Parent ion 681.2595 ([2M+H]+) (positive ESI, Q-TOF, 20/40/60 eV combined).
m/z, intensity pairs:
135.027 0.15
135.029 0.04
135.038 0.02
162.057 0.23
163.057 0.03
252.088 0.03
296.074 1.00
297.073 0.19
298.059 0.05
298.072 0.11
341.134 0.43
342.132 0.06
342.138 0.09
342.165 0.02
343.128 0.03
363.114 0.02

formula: C19H20N2O2S
smiles: CN(C)C(=O)c1cc(C)ccc1NC(=O)C1CSc2ccccc21
name: N-[2-(dimethylcarbamoyl)-4-methylphenyl]-2,3-dihydro-1-benzothiophene-3-carboxamide
